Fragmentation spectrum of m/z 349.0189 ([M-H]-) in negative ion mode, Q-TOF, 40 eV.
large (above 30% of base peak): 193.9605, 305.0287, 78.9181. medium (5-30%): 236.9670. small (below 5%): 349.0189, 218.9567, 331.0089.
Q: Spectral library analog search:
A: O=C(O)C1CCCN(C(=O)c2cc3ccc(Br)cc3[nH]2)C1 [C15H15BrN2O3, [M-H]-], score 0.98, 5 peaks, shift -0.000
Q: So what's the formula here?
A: C15H15BrN2O3
Q: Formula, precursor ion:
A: C15H14BrN2O3-
Q: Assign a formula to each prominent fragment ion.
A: 305.0287 C14H14BrN2O-; 236.9670 C9H6BrN2O-; 218.9567 C9H4BrN2-; 193.9605 C8H5BrN-; 78.9181 Br-
Q: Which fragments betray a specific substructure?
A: 78.9181 = bromide
Q: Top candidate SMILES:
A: O=C(O)C1CCCN(C(=O)c2cc3cc(Br)ccc3[nH]2)C1
